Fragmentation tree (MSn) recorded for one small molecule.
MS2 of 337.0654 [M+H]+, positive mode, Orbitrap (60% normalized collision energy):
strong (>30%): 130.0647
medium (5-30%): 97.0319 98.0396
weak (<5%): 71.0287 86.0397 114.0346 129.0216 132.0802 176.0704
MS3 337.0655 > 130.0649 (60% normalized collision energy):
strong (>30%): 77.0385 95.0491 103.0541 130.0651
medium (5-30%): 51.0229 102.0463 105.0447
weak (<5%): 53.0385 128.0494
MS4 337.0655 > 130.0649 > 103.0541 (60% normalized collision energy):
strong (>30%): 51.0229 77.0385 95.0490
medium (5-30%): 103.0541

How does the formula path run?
C15H14FN2O4S+ -(C6H6FNO4S)-> C9H8N+ -(CHN)-> C8H7+
1. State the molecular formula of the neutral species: C15H13FN2O4S
2. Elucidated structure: O=C(O)C1Cc2ccccc2CN1S(=O)(=O)c1cncc(F)c1
